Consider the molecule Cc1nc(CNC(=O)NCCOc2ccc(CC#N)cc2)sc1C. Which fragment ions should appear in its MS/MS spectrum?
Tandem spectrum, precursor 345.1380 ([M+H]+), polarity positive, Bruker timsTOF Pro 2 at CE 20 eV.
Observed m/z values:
126.0376 95 C6H8NS+
128.0328 6
143.0643 100 C6H11N2S+
169.0436 79 C7H9N2OS+
177.1026 3 C10H13N2O+
345.1383 21 C17H21N4O2S+
CCS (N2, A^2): 173.7
